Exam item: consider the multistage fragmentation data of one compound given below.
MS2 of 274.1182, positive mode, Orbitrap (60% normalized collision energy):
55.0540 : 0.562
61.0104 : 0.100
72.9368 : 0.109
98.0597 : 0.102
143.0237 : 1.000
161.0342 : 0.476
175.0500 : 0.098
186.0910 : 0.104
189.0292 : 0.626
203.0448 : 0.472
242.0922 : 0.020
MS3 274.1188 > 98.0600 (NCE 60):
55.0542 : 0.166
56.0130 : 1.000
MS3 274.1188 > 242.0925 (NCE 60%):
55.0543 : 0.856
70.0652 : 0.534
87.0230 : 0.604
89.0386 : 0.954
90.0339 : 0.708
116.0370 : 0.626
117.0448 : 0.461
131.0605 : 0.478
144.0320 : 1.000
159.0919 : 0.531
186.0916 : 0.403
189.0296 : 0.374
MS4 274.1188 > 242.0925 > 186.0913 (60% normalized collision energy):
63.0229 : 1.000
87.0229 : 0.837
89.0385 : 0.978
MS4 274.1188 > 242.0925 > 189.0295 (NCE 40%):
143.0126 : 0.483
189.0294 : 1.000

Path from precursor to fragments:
C14H16N3O3+ -(C9H8N2O2)-> C5H8NO+
C14H16N3O3+ -(CH4O)-> C13H12N3O2+ -(CN2O)-> C12H12NO+
{"adduct": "[M+H]+", "formula": "C14H15N3O3", "smiles": "COC(=O)c1n[nH]c2ccc(C(=O)N3CCCC3)cc12"}
